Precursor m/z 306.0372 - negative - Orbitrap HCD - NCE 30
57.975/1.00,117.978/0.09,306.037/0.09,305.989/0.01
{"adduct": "[M-H]-", "formula": "C13H13N3O2S2", "fragments": "117.978 C3H4NS2-, 57.975 CNS-", "smiles": "c12ccccc1[nH]c(=O)n(CCSC1=NCCS1)c2=O"}
